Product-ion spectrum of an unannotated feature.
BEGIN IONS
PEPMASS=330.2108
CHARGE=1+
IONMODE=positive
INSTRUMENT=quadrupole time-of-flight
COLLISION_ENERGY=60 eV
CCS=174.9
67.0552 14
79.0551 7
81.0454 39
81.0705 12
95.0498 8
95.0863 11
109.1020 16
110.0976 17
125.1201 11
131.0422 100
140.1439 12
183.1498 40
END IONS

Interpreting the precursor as [M+H]+ gives M = 330.2108 - 1.0073, i.e. 329.2035 Da.
Tolerance 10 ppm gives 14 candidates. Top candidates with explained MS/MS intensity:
C17H29ClFN3 +0.4 ppm, 48%
C15H25F2N5O +2.5 ppm, 100%
C15H28FN5S -4.3 ppm, 62%
C18H24FN5 +5.9 ppm, 62%
C14H27N5O4 -8.4 ppm, 65%
The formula C15H25F2N5O best accounts for the observed fragments, at +2.5 ppm and RDBE 5.
How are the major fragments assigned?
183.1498 C10H19N2O+, loss of C5H7F2N3
140.1439 C9H18N+, loss of C6H8F2N4O
131.0422 C5H5F2N2+, loss of C10H21N3O
110.0976 C7H12N+, loss of C8H14F2N4O
109.1020 C8H13+, loss of C7H13F2N5O
81.0705 C6H9+, loss of C9H17F2N5O
67.0552 C5H7+, loss of C10H19F2N5O
Substructures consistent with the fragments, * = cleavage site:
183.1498 *C(=O)NCC1N(C)CCCC1(C)C
140.1439 *CC1N(C)CCCC1(C)C
131.0422 *Cc1nccn1C(F)F
81.0705 *CCCC(*)(C)C
Pretty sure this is CN1CCCC(C)(C)C1CNC(=O)NCc1nccn1C(F)F - formula checks out as C15H25F2N5O.
